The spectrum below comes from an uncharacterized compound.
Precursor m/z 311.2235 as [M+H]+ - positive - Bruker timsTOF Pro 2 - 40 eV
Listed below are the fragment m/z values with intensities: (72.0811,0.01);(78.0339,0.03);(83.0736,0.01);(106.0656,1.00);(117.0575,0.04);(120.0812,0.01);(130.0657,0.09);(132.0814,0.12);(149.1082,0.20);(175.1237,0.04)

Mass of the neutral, [M+H]+ basis: 311.2235 - 1.0073 = 310.2162 Da
Mass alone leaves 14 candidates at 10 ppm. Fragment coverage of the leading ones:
C19H26N4 +1.5 ppm, 100%
C16H27FN4O -2.1 ppm, 94%
C9H24F2N10 +2.8 ppm, 6%
C18H31ClN2 -4.4 ppm, 81%
C16H30N4S -9.3 ppm, 94%
The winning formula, C19H26N4, shows a +1.5 ppm deviation and RDBE 9.
Fragment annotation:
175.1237 C11H15N2+, loss of C8H12N2
149.1082 C9H13N2+, loss of C10H14N2
132.0814 C9H10N+, loss of C10H17N3
130.0657 C9H8N+, loss of C10H19N3
117.0575 C8H7N+, loss of C11H20N3
106.0656 C7H8N+, loss of C12H19N3
78.0339 C5H4N+, loss of C14H23N3
Cleaved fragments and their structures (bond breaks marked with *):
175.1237 *CC1CCN(C)C1c1cccnc1
149.1082 *CN(C)C(C)c1ccccn1
106.0656 *C(C)c1ccccn1
Compound: methyl({[(2R,3S)-1-methyl-2-(pyridin-3-yl)pyrrolidin-3-yl]methyl})[1-(pyridin-2-yl)ethyl]amine. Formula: C19H26N4. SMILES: c1(C2C(CN(C)C(C)c3ccccn3)CCN2C)cccnc1.
